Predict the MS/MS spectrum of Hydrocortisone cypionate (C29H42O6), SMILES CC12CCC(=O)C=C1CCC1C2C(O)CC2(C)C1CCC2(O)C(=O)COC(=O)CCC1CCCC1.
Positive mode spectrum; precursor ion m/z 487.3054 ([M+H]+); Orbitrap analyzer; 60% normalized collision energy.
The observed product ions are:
55.0543; 267 | 79.0543; 999 | 81.0700; 159 |
91.0544; 82 | 97.0650; 134 | 97.1014; 83 |
101.0600; 70 | 105.0701; 69 | 107.0858; 372 |
109.0651; 52 | 119.0858; 83 | 121.0650; 122 |
123.0808; 52 | 143.0861; 57 | 145.1015; 61 |
157.1015; 57
